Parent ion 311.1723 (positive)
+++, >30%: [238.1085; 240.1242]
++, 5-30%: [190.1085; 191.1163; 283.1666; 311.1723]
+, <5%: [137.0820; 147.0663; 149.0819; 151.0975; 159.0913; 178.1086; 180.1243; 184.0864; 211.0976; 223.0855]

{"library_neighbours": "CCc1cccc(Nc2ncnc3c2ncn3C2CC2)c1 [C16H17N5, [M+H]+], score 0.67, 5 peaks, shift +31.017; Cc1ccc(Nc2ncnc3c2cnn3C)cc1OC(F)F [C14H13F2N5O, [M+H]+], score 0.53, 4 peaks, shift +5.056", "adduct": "[M+H]+", "candidate_formulas": "C7H19F5N8 (-0.8 ppm), C15H18N8 (-1.4 ppm), C14H22N4O4 (+3.0 ppm), C14H30O3S2 (+4.5 ppm); 11 CHNOPSFCl formulas within 5 ppm", "formula": "C15H18N8", "precursor_ion": "C15H19N8+", "fragments": "149.0819 C7H9N4+", "groups": "tertiary amine; benzene ring; pyrimidine", "smiles": "CNc1ncc(-c2nnnn2-c2ccccc2)c(CN(C)C)n1", "instrument": "Orbitrap ID-X", "collision_energy": "20% (normalized)"}
